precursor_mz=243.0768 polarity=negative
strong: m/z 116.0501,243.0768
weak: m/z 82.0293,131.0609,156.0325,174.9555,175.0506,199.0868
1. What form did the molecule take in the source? [M-H]-
2. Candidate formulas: C7H13N6O2P (+1.3 ppm), C11H14F2N2S (-2.0 ppm), C13H12N2O3 (-2.9 ppm); 9 CHNOPSFCl formulas within 5 ppm
3. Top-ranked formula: C13H12N2O3
4. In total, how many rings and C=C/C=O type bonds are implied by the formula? 9
5. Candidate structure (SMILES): N1(Cc2cccc(C#N)c2)C(=O)CCC1C(=O)O
6. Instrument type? Orbitrap ID-X
7. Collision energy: NCE 20
